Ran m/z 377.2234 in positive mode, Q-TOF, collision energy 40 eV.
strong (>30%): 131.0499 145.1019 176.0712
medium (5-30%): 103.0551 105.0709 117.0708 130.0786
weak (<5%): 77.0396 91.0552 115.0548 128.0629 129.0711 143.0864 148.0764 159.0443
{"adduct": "[M+H]+", "formula": "C24H28N2O2", "smiles": "Cc1ccccc1C1CC(N(C(=O)c2ccc(CCC(N)=O)cc2)C2CC2)C1"}
